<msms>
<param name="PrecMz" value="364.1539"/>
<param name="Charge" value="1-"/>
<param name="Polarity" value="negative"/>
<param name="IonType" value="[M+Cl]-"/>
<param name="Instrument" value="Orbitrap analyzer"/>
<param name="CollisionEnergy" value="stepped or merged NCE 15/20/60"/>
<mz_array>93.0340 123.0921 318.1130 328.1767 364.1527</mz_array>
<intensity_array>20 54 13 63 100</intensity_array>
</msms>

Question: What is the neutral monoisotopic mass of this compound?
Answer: 329.1852
Question: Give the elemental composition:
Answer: C17H23N5O2
Question: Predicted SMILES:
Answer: C(C)(Oc1ccccc1)C(=O)NCc1nnnn1C1CCCCC1
